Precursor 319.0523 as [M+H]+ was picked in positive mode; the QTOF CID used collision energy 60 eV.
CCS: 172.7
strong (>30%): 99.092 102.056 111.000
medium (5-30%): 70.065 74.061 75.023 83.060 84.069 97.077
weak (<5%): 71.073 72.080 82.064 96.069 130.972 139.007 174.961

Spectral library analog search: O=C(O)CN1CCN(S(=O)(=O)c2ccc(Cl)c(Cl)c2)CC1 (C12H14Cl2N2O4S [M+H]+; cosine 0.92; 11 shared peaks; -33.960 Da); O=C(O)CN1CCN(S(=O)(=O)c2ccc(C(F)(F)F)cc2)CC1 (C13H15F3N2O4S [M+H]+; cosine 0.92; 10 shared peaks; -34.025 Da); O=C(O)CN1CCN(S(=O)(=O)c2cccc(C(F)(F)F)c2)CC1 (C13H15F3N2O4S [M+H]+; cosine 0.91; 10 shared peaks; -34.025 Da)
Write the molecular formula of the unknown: C12H15ClN2O4S
Title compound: 2-[4-(4-chlorobenzenesulfonyl)piperazin-1-yl]acetic acid
Which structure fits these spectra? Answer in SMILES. O=C(O)CN1CCN(S(=O)(=O)c2ccc(Cl)cc2)CC1
